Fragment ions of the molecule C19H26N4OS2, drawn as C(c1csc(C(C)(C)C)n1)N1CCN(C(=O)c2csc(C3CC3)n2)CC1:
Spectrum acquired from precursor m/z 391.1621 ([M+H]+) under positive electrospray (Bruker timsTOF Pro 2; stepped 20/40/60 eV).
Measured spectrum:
70.9953,9;
98.0062,53 C4H4NS+;
112.0219,5 C5H6NS+;
152.0170,10 C7H6NOS+;
154.0691,85 C8H12NS+;
156.0710,6 C7H12N2S+;
195.0590,8 C9H11N2OS+;
221.0747,3 C11H13N2OS+;
236.0854,5 C11H14N3OS+;
249.0157,2;
305.0779,4;
391.1633,100 C19H27N4OS2+
